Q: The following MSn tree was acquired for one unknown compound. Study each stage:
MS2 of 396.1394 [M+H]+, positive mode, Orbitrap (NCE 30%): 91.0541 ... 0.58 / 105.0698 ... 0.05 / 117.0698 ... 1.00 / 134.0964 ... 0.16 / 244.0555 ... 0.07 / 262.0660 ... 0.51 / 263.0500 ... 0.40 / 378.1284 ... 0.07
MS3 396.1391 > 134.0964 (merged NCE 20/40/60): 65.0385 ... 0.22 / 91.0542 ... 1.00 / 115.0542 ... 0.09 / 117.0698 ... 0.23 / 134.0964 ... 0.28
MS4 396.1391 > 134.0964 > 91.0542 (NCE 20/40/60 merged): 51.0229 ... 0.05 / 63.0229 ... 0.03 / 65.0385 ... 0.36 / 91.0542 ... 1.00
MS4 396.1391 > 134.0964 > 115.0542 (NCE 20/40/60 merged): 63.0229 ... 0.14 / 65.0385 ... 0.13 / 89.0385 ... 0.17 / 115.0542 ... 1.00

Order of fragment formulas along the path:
C16H17F3N7O2+ -(C7H5F3N6O2)-> C9H12N+ -(C2H5N)-> C7H7+
C16H17F3N7O2+ -(C7H5F3N6O2)-> C9H12N+ -(H5N)-> C9H7+
Formula	C16H16F3N7O2
Smiles	Cc1nc(C(=O)NC(CO)Cc2ccccc2)nn1-c1n[nH]c(C(F)(F)F)n1
